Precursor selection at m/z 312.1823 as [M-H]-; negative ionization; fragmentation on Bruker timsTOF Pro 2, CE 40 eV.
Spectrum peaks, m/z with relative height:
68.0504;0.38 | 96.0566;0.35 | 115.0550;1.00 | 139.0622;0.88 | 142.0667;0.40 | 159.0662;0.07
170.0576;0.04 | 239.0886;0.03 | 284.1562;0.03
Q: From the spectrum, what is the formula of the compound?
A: C17H23N5O
Q: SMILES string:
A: CCn1nncc1C(=O)NCC1(N(C)C)Cc2ccccc2C1
